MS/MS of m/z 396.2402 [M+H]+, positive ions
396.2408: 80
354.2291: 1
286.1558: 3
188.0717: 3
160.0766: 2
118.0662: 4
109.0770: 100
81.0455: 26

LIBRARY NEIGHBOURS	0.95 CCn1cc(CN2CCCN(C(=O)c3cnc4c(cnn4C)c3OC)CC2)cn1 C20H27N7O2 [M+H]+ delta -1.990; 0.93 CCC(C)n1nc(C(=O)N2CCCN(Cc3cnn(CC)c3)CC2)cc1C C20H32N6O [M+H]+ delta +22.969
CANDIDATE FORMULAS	C22H29N5O2 (+2.0 ppm), C20H34N3O3P (-2.2 ppm), C15H34N5O5P (+8.0 ppm); 36 CHNOPSFCl formulas within 10 ppm
FORMULA	C22H29N5O2
SMILES	CCn1cc(CN2CCCN(C(=O)C3Cc4ccccc4N3C(C)=O)CC2)cn1
NAME	1-[(2S)-2-{4-[(1-ethyl-1H-pyrazol-4-yl)methyl]-1,4-diazepane-1-carbonyl}-2,3-dihydro-1H-indol-1-yl]ethan-1-one
INSTRUMENT	Bruker timsTOF Pro 2
COLLISION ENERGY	20/40/60 eV combined
CCS	195.5
